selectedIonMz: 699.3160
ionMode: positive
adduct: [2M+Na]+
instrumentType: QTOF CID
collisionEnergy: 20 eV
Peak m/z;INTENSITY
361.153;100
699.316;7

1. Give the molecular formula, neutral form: C20H22N2O3
2. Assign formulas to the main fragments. 361.153 C20H22N2NaO3+
